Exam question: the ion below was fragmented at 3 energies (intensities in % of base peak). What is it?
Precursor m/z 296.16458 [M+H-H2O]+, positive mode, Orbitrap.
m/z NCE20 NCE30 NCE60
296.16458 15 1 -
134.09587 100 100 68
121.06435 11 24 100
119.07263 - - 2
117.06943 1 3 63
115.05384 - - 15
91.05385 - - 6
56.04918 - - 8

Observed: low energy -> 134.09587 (C9H12N+) base peak; high energy -> 121.06435 (C8H9O+) base peak.
Annotate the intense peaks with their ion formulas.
134.09587 C9H12N+; 121.06435 C8H9O+; 117.06943 C9H9+; 115.05384 C9H7+
What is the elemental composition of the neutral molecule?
C19H23NO3
Translate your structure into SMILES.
COc1ccc(CCC(=O)NCC(C)(O)c2ccccc2)cc1
